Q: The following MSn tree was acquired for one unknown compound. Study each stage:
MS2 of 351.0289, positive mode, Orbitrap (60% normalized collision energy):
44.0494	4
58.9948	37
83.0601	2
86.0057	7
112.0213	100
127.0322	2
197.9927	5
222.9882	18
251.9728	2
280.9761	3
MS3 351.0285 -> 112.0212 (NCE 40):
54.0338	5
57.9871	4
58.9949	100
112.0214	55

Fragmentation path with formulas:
C12H11ClF3N4OS+ -(C7H5ClF3N3O)-> C5H6NS+
ADDUCT	[M+H]+
FORMULA	C12H10ClF3N4OS
SMILES	CC(N)c1ncc(C(=O)Nc2cc(C(F)(F)F)c(Cl)cn2)s1
